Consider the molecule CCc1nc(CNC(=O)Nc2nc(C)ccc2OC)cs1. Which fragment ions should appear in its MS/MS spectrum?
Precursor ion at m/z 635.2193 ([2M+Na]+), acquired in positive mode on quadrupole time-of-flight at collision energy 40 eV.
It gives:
m/e           Relative [%]
161.0696      100
162.0661      2
165.0465      22
191.0258      8
